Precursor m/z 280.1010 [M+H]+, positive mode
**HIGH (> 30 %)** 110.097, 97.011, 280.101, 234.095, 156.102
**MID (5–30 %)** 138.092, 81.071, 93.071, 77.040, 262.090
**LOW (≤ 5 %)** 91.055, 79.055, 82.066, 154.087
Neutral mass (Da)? 279.0929. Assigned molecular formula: C14H17NO3S. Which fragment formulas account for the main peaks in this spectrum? 234.095 C13H16NOS+, 110.097 C7H12N+, 97.011 C5H5S+. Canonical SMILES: O=C(Cc1ccsc1)N1CC2CCCC2(C(=O)O)C1. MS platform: Bruker timsTOF Pro 2. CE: 20/40/60 eV combined. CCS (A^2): 162.9.
